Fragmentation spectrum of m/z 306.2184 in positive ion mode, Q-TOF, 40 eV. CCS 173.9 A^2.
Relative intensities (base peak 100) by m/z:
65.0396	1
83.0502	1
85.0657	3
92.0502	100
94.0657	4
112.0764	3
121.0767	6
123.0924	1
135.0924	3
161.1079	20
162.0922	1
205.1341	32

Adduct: [M+H]+
Neutral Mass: 305.2103
Formula: C17H27N3O2
Rdbe: 6
Groups: amide, tertiary amine, pyridine
Smiles: CCN(CC)C(=O)CN(Cc1cccnc1)CC1CCCO1
